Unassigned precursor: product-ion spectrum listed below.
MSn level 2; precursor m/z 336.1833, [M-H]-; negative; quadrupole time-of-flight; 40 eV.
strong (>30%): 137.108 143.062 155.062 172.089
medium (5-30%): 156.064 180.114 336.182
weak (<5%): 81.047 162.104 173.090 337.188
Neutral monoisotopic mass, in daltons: 337.1903
Top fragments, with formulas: 180.114 C9H14N3O-, 172.089 C10H10N3-, 155.062 C10H7N2-, 143.062 C9H7N2-, 137.108 C8H13N2-
Which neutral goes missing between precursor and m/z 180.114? C10H8N2
Chemical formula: C19H23N5O
Groups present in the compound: amide; benzene ring; imidazole; pyrazole
SMILES: CC(C)Cn1ncc(C(=O)NCc2ccccc2-c2ncc[nH]2)c1C
